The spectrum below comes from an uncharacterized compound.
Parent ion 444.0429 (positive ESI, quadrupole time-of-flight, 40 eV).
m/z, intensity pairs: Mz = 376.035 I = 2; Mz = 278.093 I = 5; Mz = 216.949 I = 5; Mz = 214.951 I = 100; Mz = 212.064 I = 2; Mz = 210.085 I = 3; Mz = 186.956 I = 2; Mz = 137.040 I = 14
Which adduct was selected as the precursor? [M+H]+
Predicted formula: C19H17BrF3NO3
Substructures: amide, benzene ring, morpholine, aryl fluoride, aryl bromide
Can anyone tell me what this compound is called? 4-(2-bromo-6-fluoro-3-methylbenzoyl)-2-[3-(difluoromethoxy)phenyl]morpholine
Resolved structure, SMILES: Cc1ccc(F)c(C(=O)N2CCOC(c3cccc(OC(F)F)c3)C2)c1Br
